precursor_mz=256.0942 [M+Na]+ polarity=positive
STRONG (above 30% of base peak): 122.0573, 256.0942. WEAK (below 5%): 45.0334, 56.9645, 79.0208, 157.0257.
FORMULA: C13H15NO3
FRAGMENTS: 122.0573 C5H9NNaO+
RDBE: 7
SMILES: O=C(O)C(c1ccccc1)N1CCCCC1=O
INSTRUMENT: Orbitrap ID-X, MSn scans merged into one pseudo-MS2
COLLISION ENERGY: merged NCE 20/30/40/60
